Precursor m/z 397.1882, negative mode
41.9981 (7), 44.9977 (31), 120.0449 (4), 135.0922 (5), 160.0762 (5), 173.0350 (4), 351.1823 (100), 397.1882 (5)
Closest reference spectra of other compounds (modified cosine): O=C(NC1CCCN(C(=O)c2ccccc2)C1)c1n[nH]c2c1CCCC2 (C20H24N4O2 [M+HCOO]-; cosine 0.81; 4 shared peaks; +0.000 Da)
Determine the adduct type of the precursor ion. [M+HCOO]-
Formulas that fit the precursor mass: C20H24N4O2 (+0.2 ppm), C12H26ClFN8O (-0.6 ppm), C12H25F5N4O2 (+0.7 ppm); 22 CHNOPSFCl formulas within 5 ppm
Assigned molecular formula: C20H24N4O2
Do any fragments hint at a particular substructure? 41.9981 = cyanate
Note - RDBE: 11
Groups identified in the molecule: amide, benzene ring, pyrazole
Can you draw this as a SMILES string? C1CC1NC(=O)c1cccc(C(=O)NCc2c3c(nn2C)CCCC3)c1
Instrument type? Orbitrap ID-X
CE: merged NCE 15/20/60
